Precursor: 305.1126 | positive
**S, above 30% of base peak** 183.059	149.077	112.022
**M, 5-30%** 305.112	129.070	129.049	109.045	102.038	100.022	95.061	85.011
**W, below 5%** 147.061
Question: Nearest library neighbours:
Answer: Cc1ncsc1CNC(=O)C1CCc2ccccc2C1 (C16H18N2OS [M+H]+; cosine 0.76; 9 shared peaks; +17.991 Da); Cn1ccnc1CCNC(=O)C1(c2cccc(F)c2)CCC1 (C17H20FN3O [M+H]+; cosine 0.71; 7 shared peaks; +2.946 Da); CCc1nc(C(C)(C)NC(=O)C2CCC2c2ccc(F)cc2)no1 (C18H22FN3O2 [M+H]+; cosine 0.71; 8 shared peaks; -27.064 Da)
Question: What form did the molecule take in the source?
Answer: [M+H]+
Question: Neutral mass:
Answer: 304.1046
Question: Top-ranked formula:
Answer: C16H17FN2OS
Question: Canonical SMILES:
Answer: Cc1ncsc1CNC(=O)C1CC(c2ccc(F)cc2)C1
Question: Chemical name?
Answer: 3-(4-fluorophenyl)-N-[(4-methyl-1,3-thiazol-5-yl)methyl]cyclobutane-1-carboxamide
Question: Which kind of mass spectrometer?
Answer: Bruker timsTOF Pro 2
Question: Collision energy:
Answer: 40 eV
Question: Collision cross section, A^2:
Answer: 165.5
